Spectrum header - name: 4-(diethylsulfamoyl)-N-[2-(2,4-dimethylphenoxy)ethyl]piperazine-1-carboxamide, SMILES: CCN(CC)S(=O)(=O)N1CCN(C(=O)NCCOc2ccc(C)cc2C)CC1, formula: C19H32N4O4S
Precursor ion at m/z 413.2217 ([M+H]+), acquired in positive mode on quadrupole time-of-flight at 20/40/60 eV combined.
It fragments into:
| m/z | rel. int. |
|---|---|
| 413.222 | 23 |
| 291.149 | 26 |
| 222.128 | 100 |
| 149.039 | 57 |
| 136.044 | 10 |
| 100.076 | 12 |
| 85.076 | 19 |
| 74.097 | 31 |
Ion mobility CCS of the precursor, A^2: 197.8
